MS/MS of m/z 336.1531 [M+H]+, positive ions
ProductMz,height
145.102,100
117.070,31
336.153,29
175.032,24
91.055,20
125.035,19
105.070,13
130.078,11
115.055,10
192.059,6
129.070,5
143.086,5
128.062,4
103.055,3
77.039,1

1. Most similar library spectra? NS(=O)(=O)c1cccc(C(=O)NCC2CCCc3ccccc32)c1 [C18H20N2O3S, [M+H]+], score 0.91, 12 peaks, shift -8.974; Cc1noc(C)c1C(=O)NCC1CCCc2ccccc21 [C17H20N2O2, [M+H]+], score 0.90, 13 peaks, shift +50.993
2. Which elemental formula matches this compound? C17H19F2N3O2
3. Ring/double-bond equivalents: 9
4. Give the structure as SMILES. Cn1nc(C(=O)NCC2CCCc3ccccc32)cc1OC(F)F
5. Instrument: Bruker timsTOF Pro 2
6. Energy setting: stepped 20/40/60 eV
7. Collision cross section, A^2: 174.1
